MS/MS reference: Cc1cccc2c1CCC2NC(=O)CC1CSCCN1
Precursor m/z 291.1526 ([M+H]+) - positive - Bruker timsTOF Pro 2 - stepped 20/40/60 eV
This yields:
strong (>30%): 131.086 [C10H11+]
medium (5-30%): 91.055 [C7H7+] 102.038 [C4H8NS+] 115.055 [C9H7+] 116.063 [C9H8+] 129.070 [C10H9+] 161.075 [C6H13N2OS+] 291.153 [C16H23N2OS+]
